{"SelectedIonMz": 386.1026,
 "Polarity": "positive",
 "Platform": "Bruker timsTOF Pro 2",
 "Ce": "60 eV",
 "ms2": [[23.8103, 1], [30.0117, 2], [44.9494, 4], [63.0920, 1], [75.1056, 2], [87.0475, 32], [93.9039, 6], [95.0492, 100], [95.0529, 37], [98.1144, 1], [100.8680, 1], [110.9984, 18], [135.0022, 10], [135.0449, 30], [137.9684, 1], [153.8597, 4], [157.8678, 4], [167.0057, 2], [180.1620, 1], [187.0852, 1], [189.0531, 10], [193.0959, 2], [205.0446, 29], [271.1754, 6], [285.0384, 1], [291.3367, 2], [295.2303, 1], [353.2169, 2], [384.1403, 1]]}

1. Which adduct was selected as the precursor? [M+Na]+
2. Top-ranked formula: C18H21NO5S
3. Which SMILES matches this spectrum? COc1ccccc1C(=O)N(Cc1ccc(C)o1)C1CCS(=O)(=O)C1
